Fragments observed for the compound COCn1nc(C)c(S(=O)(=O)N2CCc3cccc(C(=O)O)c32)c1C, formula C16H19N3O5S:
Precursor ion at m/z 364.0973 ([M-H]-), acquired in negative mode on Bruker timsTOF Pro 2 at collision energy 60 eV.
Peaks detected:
81.0458,44; 105.0459,26 [C6H5N2-]; 107.0616,100 [C6H7N2-]; 108.0706,3 [C6H8N2-]; 116.0508,13 [C8H6N-]; 117.0584,6 [C8H7N-]; 118.0660,12 [C8H8N-]; 123.0569,12 [C6H7N2O-]; 138.0804,11 [C7H10N2O-]; 156.0819,7; 166.0663,28; 168.0816,15; 171.0234,13 [C6H7N2O2S-]; 181.0775,21; 195.0936,8; 208.0889,3
